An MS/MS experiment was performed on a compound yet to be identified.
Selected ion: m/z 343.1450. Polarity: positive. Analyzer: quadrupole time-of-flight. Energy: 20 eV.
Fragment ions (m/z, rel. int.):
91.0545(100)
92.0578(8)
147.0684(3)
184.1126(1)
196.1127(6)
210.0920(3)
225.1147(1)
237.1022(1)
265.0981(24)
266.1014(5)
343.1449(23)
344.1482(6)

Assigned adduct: [M+H]+. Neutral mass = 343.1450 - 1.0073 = 342.1377 Da.
Of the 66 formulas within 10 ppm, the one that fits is C22H18N2O2 (+2.6 ppm, RDBE 15).
Peak-by-peak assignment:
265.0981 C16H13N2O2+, loss of benzene (C6H6)
196.1127 C14H14N+, loss of C8H5NO2
91.0545 C7H7+, loss of C15H12N2O2; benzyl/tropylium
The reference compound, N#Cc1ccccc1OCC(=O)Nc1ccccc1Cc1ccccc1, has the formula C22H18N2O2.
